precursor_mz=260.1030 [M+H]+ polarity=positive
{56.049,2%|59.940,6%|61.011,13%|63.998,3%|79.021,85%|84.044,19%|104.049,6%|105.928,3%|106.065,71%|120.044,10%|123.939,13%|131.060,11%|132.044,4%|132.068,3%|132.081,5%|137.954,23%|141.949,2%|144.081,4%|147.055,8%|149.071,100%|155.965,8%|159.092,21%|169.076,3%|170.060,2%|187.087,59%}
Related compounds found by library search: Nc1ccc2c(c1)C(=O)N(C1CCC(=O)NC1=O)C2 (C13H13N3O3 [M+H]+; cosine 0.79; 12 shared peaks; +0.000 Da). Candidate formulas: C13H13N3O3 (+0.1 ppm), C10H17ClF3NO (+2.5 ppm), C6H19ClN5O2P (-3.0 ppm), C8H14ClN7O (+3.4 ppm); 10 CHNOPSFCl formulas within 5 ppm. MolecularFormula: C13H13N3O3. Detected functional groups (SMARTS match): lactam, imide, aniline nitrogen, benzene ring. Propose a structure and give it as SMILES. Nc1cccc2c1CN(C1CCC(=O)NC1=O)C2=O. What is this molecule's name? Lenalidomide. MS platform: Orbitrap ID-X. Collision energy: 60% (normalized).
